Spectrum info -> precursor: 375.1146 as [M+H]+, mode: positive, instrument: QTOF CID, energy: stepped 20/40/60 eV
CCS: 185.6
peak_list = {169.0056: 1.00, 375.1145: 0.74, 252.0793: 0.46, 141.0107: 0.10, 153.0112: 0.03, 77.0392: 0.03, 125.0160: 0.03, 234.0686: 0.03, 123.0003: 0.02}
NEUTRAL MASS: 374.1067
PRECURSOR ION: C16H24ClN2O4S+
FRAGMENTS: 252.0793 C13H15ClNO2+; 169.0056 C8H6ClO2+; 141.0107 C7H6ClO+
DIAGNOSTIC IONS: 125.0160 = chlorobenzyl, 77.0392 = phenyl
FORMULA: C16H23ClN2O4S
RDBE: 6
GROUPS: carboxylic acid, tertiary amine, sulfonamide, benzene ring, piperidine, aryl chloride
SMILES: CCCS(=O)(=O)NC1CCN(Cc2cc(C(=O)O)ccc2Cl)CC1
